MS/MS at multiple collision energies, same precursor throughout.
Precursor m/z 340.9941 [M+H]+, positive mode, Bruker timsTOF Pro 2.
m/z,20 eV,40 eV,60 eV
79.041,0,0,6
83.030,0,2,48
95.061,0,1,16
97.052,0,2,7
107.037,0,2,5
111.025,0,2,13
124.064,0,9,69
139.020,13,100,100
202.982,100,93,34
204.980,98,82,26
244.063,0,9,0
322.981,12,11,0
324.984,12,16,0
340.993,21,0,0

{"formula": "C13H10BrFN2O3", "smiles": "Cn1cc(Br)c(=O)c(NC(=O)c2ccc(O)cc2F)c1", "name": "N-(5-bromo-1-methyl-4-oxo-1,4-dihydropyridin-3-yl)-2-fluoro-4-hydroxybenzamide"}
